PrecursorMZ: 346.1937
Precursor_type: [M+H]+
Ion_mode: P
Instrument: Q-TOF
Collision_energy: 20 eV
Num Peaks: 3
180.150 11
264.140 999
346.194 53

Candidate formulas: C13H30Cl2FN5 (+0.6 ppm), C19H24FN3O2 (+3.4 ppm), C9H22F3N9O2 (+4.5 ppm), C13H29ClFN3O4 (+9.7 ppm); 38 CHNOPSFCl formulas within 10 ppm
MolecularFormula: C19H24FN3O2
Main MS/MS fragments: 264.140 C15H19FNO2+
Proposed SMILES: COc1ccc(CC(=O)N2CCCCC2Cn2cc(C)cn2)cc1F
